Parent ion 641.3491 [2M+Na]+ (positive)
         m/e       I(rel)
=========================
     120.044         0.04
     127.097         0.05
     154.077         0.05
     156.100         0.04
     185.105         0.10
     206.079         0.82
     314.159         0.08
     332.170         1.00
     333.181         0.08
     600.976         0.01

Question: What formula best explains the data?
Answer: C14H23N5O3
Question: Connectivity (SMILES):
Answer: CCn1nc(C)nc1NC(=O)CN1CCCCC(OC)C1=O
Question: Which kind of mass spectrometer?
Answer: Bruker timsTOF Pro 2
Question: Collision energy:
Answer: 60 eV
Question: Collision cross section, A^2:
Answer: 252.3
